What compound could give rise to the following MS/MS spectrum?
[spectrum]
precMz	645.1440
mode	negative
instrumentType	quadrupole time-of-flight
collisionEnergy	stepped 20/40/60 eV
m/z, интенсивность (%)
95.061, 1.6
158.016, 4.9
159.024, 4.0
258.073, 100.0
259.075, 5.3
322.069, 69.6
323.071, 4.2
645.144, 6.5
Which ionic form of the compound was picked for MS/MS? [2M-H]-. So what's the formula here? C11H15F2N3O4S. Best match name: 1-[(3,5-dimethyl-1H-pyrazol-4-yl)sulfonyl]-3,3-difluoropiperidine-4-carboxylic acid. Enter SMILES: Cc1n[nH]c(C)c1S(=O)(=O)N1CCC(C(=O)O)C(F)(F)C1.
